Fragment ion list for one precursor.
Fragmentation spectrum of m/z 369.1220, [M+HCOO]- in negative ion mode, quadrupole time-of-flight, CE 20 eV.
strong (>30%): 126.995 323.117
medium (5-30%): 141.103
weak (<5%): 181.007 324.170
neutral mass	324.1241
neutral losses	CH2O2 (formic acid from the adduct) to 323.117
formula	C16H21ClN2O3
rdbe	7
groups	amide; benzene ring; piperidine; aryl chloride
name	1-[2-(3-chlorophenoxy)propanoyl]-4-methylpiperidine-2-carboxamide
smiles	CC1CCN(C(=O)C(C)Oc2cccc(Cl)c2)C(C(N)=O)C1
